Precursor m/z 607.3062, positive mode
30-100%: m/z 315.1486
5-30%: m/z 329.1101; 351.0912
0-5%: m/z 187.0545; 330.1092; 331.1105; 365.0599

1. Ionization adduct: [2M+Na]+
2. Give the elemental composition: C16H21FN2O2
3. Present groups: amide, lactam, benzene ring, aryl fluoride
4. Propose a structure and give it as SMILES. CCC(NC(=O)C1CCCC(=O)N1)c1ccc(C)c(F)c1
5. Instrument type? Bruker timsTOF Pro 2
6. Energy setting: 20/40/60 eV combined
7. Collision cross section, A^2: 247.1
